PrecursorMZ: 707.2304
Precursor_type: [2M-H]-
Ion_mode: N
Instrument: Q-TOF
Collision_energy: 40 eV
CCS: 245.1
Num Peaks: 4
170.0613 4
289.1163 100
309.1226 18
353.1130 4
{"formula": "C17H17F3N2O3", "smiles": "Cc1cc2ccccc2n1CC(=O)N1CCC(C(=O)O)(C(F)(F)F)C1"}
